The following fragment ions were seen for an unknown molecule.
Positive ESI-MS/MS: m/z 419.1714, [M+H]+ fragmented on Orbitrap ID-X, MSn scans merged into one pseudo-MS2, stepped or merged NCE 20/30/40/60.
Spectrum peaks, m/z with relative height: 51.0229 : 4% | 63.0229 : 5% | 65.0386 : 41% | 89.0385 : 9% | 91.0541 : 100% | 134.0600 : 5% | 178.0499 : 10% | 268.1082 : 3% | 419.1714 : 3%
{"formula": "C23H22N4O4", "smiles": "O=C(NCc1ccc(C(=O)N2CCc3c(nc[nH]c3=O)C2)cc1)OCc1ccccc1"}
